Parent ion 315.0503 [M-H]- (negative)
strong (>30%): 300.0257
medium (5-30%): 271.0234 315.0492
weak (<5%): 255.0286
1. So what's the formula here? C16H12O7
2. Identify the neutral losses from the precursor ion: CH3 (a methyl radical) to 300.0257
3. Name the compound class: Phenylpropanoids and polyketides > Flavonoids > O-methylated flavonoids
4. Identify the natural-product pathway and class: Shikimates and Phenylpropanoids; Flavonoids
5. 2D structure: COc1c(-c2ccc(O)c(O)c2)oc2cc(O)cc(O)c2c1=O
6. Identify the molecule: 3-O-Methylquercetin
7. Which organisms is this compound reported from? Cistus laurifolius, Vitex polygama and others
8. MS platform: Orbitrap ID-X
9. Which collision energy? NCE 30%
